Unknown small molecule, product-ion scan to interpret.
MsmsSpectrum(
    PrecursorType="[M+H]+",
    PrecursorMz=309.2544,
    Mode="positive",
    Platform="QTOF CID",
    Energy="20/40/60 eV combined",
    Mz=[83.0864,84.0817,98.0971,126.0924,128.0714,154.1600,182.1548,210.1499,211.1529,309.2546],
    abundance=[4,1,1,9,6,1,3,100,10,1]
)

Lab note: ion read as [M+H]+, so M = 309.2544 - 1.0073 = 308.2471 Da.
6 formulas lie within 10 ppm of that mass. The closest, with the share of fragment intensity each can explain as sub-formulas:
C11H32N8S +0.2 ppm, 79%
C18H32N2O2 +2.4 ppm, 93%
C13H33ClN6 +5.2 ppm, 74%
C11H29FN8O +7.4 ppm, 6%
C13H30F2N6 -9.3 ppm, 6%
The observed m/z 126.0924 matches C7H12NO+, which is contained in C18H32N2O2 and absent from C11H32N8S.
Most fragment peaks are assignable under C18H32N2O2, so it is kept (+2.4 ppm, RDBE 4).
Working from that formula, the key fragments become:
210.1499 C12H20NO2+, loss of C6H13N
128.0714 C6H10NO2+, loss of C12H23N
126.0924 C7H12NO+, loss of C11H21NO
83.0864 C6H11+, loss of C12H22N2O2
Answer: C18H32N2O2, CC(C(=O)N1CCC(C)(C)C1)C(C)C(=O)N1CCC(C)(C)C1
